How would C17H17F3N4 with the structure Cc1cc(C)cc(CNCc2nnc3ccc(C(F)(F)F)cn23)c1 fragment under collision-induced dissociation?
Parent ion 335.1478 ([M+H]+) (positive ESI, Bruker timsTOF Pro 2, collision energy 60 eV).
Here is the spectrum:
89.0199 [36]
91.0543 [165]
92.0369 [33]
103.0545 [37]
104.0624 [35]
114.0151 [75]
117.0701 [52]
119.0859 [617]
141.0264 [1000]
146.0219 [58]
161.0327 [385]
188.0436 [895]
Collision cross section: 165.3
